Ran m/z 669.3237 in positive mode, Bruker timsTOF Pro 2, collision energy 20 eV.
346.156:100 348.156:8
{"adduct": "[2M+Na]+", "formula": "C16H25N3O2S", "fragments": "346.156 C16H25N3NaO2S+", "rdbe": "6"}
